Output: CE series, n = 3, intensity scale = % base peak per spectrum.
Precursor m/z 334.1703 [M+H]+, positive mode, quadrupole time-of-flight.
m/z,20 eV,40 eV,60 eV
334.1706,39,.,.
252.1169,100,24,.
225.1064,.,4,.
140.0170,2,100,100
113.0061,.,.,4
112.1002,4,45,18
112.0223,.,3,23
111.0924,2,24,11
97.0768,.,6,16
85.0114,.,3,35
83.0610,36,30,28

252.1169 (C12H18N3OS+) rules the low-energy spectrum, and 140.0170 (C6H6NOS+) rules the high-energy one.
FRAGMENTS	252.1169 C12H18N3OS+, 140.0170 C6H6NOS+, 112.1002 C6H12N2+, 112.0223 C5H6NS+, 111.0924 C6H11N2+, 97.0768 C5H9N2+, 83.0610 C4H7N2+
FORMULA	C16H23N5OS
SMILES	CCc1ncsc1C(=O)N1CCN(CC)C(c2nccn2C)C1
NAME	1-ethyl-4-(4-ethyl-1,3-thiazole-5-carbonyl)-2-(1-methyl-1H-imidazol-2-yl)piperazine
